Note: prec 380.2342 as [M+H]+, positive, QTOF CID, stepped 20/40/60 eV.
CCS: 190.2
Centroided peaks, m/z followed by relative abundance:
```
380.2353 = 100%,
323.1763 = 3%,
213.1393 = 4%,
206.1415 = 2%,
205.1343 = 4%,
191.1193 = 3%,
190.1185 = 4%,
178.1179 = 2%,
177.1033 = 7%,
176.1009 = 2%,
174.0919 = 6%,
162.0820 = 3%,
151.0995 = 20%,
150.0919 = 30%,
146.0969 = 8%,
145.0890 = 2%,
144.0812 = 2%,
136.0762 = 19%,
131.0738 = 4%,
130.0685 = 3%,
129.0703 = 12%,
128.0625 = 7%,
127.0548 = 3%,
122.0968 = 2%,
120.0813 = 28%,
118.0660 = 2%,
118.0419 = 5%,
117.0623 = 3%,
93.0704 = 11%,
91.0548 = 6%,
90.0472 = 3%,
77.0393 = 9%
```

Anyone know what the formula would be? C23H29N3O2
Assigned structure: COc1c(C)cnc(CN(Cc2ccc(C(=O)NC3CC3)cc2)C2CC2)c1C
